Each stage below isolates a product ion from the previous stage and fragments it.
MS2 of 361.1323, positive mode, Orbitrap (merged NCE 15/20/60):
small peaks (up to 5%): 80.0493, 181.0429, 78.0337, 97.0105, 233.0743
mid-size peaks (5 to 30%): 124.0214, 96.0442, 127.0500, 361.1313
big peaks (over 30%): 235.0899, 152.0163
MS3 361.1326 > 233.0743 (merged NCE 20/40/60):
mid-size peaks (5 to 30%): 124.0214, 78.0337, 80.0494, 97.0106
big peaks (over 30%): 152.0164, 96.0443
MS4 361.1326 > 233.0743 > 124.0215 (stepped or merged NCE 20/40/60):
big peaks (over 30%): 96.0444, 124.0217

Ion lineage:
C17H21N4O3S+ -(C5H8N2O2)-> C12H13N2OS+ -(C6H7NO)-> C6H6NS+
Selected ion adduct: [M+H]+
Neutral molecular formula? C17H20N4O3S
Write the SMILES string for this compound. n1cc(OC)cnc1OC1CCN(C(=O)c2cccnc2SC)CC1
What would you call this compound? 5-methoxy-2-({1-[2-(methylsulfanyl)pyridine-3-carbonyl]piperidin-4-yl}oxy)pyrimidine
